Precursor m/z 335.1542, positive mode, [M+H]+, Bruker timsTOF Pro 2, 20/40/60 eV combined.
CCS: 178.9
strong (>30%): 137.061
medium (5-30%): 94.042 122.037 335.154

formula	C16H22N4O2S
groups	phenol; methoxy; secondary amine; benzene ring; piperidine
smiles	C1CN(c2nnc(C)s2)CCC1NCc1ccc(OC)c(O)c1
